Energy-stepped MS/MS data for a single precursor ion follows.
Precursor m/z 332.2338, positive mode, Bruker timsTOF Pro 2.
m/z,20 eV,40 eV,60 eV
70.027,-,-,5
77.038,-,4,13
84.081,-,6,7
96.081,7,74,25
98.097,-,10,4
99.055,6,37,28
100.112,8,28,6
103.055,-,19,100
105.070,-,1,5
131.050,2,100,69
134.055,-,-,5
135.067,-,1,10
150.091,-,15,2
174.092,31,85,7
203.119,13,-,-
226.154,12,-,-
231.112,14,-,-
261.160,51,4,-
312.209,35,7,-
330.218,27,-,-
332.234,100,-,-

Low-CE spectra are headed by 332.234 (C19H30N3O2+); high-CE spectra are headed by 103.055 (C8H7+).
What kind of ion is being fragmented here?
[M+H]+
Chemical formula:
C19H29N3O2
SMILES:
COc1ccc(C)cc1NC(=O)CN1CCCC1CN1CCCC1
What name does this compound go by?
N-(2-methoxy-5-methylphenyl)-2-{2-[(pyrrolidin-1-yl)methyl]pyrrolidin-1-yl}acetamide
